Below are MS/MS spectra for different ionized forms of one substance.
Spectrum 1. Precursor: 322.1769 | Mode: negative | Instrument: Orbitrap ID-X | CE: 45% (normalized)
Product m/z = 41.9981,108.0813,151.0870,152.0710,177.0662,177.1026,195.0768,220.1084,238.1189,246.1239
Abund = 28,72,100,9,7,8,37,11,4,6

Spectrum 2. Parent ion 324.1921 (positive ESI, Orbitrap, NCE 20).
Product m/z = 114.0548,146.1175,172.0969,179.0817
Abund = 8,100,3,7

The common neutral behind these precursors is 323.1842 from 322.1769 as [M-H]-, 323.1848 from 324.1921 as [M+H]+.
State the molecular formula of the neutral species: C16H25N3O4
Peak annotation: from the [M-H]- precursor, 220.1084 C11H14N3O2-, 152.0710 C8H10NO2-, 151.0870 C8H11N2O-, 108.0813 C7H10N-, 41.9981 CNO-
Please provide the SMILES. CCc1c(C(=O)N2CCOCC2CCOC)[nH]c(C)c1C(N)=O
